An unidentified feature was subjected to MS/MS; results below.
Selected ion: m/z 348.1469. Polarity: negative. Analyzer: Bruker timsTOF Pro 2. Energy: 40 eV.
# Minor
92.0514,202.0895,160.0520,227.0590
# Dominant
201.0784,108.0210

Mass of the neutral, [M-H]- basis: 348.1469 + 1.0073 = 349.1542 Da
Accurate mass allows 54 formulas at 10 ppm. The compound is C19H19N5O2 (+0.9 ppm, 13 rings plus double bonds).
Which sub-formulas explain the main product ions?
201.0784 C10H9N4O-, loss of C9H9NO
108.0210 C4H2N3O-, loss of C15H16N2O
92.0514 C6H6N-, loss of C13H12N4O2
Substructure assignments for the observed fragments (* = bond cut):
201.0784 *Nc1cccc(C(=O)Nc2ccnn2*)c1
108.0210 *C(=O)Nc1ccnn1*
92.0514 *Nc1cccc(*)c1
Record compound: 3-(carbamoylamino)-N-[1-(2-phenylethyl)-1H-pyrazol-5-yl]benzamide [C19H19N5O2] NC(=O)Nc1cccc(C(=O)Nc2ccnn2CCc2ccccc2)c1
